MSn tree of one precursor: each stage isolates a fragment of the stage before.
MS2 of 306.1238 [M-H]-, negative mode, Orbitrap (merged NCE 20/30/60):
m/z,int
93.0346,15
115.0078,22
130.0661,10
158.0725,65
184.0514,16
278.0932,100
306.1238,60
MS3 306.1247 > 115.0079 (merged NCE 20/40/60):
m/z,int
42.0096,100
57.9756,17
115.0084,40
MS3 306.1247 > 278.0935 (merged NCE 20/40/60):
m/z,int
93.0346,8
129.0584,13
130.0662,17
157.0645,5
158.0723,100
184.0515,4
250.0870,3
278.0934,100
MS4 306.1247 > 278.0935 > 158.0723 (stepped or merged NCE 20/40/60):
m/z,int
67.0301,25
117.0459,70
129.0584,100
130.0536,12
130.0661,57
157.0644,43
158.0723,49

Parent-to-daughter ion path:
C18H16N3O2- -(C2H4)-> C16H12N3O2- -(C7H4O2)-> C9H8N3-
Molecular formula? C18H17N3O2. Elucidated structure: CCOc1ccccc1C(=O)Nc1ccc(-c2ccn[nH]2)cc1.
